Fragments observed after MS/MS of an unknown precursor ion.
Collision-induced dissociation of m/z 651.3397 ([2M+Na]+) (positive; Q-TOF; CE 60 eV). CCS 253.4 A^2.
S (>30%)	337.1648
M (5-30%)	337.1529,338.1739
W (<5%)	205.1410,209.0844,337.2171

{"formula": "C17H22N4O2", "smiles": "CCn1cnnc1-c1cccc(NC(=O)CCC2CCCO2)c1"}
